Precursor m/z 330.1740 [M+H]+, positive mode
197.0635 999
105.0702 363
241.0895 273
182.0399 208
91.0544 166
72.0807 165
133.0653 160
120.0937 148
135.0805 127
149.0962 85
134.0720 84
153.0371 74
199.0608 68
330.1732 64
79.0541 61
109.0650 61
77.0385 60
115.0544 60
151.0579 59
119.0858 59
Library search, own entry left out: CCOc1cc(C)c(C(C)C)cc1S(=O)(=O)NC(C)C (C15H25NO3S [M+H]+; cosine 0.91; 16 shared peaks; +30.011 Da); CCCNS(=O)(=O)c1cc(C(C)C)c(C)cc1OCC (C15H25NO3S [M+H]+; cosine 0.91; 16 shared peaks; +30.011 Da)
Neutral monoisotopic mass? 329.1661
Which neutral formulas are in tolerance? C16H25ClFN3O (-0.9 ppm), C16H27NO4S (+2.0 ppm), C12H26F2N3O3P (-3.8 ppm), C15H30Cl2FNO (-6.5 ppm); 34 CHNOPSFCl formulas within 10 ppm
Suggest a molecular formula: C16H27NO4S
Assigned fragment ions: 241.0895 C12H17O3S+, 197.0635 C10H13O2S+, 105.0702 C8H9+
Moieties: alcohol; sulfonamide; benzene ring
Structure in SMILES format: CCOc1cc(C)c(C(C)C)cc1S(=O)(=O)NC(CC)CO
Which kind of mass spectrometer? Bruker timsTOF Pro 2
CE: stepped 20/40/60 eV
CCS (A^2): 178.8
